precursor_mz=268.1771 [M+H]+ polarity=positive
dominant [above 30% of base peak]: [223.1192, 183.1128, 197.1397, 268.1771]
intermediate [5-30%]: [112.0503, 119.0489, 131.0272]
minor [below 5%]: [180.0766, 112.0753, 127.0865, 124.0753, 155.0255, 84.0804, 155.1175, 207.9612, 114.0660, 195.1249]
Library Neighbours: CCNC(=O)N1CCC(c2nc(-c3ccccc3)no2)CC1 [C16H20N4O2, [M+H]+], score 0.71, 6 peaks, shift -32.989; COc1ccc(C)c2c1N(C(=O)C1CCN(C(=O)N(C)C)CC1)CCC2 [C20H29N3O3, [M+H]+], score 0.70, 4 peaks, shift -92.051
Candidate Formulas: C12H21N5O2 (+1.1 ppm), C9H22FN5O3 (-3.2 ppm), C7H22ClN9 (+4.3 ppm)
Formula: C12H21N5O2
Neutral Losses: C2H7N (dimethylamine or ethylamine) to 223.1192
Rdbe: 5
Smiles: CCNC(=O)N1CCCC(c2nc(N(C)C)no2)C1
Instrument: Orbitrap ID-X
Collision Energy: NCE 20%
